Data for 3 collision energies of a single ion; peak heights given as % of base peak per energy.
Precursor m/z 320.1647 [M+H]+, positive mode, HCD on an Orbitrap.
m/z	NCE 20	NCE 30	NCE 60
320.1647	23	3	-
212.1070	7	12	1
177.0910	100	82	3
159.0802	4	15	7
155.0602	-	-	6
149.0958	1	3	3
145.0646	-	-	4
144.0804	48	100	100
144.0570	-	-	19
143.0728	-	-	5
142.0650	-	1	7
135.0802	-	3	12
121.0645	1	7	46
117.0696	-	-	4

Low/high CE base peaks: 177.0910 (C11H13O2+) / 144.0804 (C10H10N+).
Question: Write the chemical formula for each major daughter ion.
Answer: 212.1070 C14H14NO+, 177.0910 C11H13O2+, 159.0802 C11H11O+, 144.0804 C10H10N+, 144.0570 C10H8O+, 135.0802 C9H11O+, 121.0645 C8H9O+
Question: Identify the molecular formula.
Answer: C21H21NO2
Question: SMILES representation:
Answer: c1ccc2ccc(NC(=O)CCCc3ccc(OC)cc3)cc2c1
